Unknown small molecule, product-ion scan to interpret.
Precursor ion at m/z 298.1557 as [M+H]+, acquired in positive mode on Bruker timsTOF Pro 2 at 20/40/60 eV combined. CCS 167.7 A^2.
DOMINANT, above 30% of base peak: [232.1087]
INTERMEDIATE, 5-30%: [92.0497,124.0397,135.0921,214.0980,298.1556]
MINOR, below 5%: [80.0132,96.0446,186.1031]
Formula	C17H19N3O2
Rdbe	10
Smiles	Cc1cccc(NCCN2C(=O)C3C4C=CC(C4)C3C2=O)n1
